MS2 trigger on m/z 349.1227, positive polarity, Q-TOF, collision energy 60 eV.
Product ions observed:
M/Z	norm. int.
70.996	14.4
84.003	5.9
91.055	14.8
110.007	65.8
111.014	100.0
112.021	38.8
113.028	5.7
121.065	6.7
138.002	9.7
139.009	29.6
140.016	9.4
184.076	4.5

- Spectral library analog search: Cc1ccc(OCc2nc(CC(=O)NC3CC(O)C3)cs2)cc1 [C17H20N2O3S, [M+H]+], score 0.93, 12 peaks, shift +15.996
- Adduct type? [M+H]+
- What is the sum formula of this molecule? C17H20N2O4S
- Fragment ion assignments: 139.009 C6H5NOS+, 138.002 C6H4NOS+, 111.014 C5H5NS+, 110.007 C5H4NS+, 91.055 C7H7+
- Structure, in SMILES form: Cc1ccc(OCc2nc(CC(=O)NCC3COCO3)cs2)cc1
